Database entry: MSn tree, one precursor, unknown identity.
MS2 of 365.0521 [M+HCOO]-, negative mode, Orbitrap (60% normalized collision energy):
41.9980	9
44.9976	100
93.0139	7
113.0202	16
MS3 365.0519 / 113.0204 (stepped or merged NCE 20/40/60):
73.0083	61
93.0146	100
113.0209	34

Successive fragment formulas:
C15H11F2N4O3S-, minus C9H8N4O3S gives C6H3F2-
formula: C14H10F2N4OS
smiles: O=C(NCc1cn(-c2ccsc2)nn1)c1c(F)cccc1F
